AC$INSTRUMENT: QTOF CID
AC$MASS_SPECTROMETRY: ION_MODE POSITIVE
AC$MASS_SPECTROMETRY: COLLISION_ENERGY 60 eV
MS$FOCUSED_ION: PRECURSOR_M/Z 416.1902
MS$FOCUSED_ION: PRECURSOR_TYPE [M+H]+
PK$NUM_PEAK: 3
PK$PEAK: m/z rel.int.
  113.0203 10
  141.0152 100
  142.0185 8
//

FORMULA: C21H23F2N5O2
SMILES: CC(C)(C)n1cc(C#N)c(NC(=O)C2CCN(C(=O)c3ccc(F)cc3F)CC2)n1
